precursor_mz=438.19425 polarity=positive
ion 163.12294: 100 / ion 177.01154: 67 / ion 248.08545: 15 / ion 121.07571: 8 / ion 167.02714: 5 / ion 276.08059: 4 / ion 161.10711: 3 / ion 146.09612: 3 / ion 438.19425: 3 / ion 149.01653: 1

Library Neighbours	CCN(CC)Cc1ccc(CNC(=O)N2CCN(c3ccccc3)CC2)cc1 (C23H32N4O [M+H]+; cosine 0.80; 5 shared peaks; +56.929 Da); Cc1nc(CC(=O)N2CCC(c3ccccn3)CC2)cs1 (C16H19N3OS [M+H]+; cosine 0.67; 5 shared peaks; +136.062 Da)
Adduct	[M+H]+
Candidate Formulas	C22H29ClFN3O3 (-2.7 ppm), C15H28FN7O5S (+3.0 ppm), C19H32FNO7S (-3.2 ppm), C19H28F4N3O2P (+3.3 ppm), C23H27N5O2S (-3.6 ppm); 76 CHNOPSFCl formulas within 5 ppm
Formula	C23H27N5O2S
Groups	amide; aniline nitrogen; benzene ring; pyridine; pyrrolidine
Smiles	CCCC(NC(=O)c1cnc2snc(C)c2c1)C(=O)Nc1cccc(N2CCCC2)c1
Instrument	Orbitrap ID-X
Collision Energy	NCE 15/20/60 merged
